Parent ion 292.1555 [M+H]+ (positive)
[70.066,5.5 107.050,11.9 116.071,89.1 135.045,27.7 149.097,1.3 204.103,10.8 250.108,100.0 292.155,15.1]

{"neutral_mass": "291.1471", "formula": "C16H21NO4", "fragments": "250.108 C13H16NO4+; 204.103 C12H14NO2+; 135.045 C8H7O2+; 116.071 C5H10NO2+; 107.050 C7H7O+; 70.066 C4H8N+", "neutral_losses": "C3H6 (propene) to 250.108", "smiles": "CC(C)Oc1ccccc1CC(=O)N1CCCC1C(=O)O", "name": "(2R)-1-{2-[2-(propan-2-yloxy)phenyl]acetyl}pyrrolidine-2-carboxylic acid", "instrument": "Bruker timsTOF Pro 2", "collision_energy": "20 eV"}
